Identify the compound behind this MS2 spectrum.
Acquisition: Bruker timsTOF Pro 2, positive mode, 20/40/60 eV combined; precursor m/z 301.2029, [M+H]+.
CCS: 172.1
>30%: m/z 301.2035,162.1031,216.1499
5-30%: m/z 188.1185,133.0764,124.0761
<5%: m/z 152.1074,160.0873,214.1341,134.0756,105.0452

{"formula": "C17H24N4O", "smiles": "O=C1CCCN1C1CCN(c2ncc3c(n2)CCCC3)CC1"}
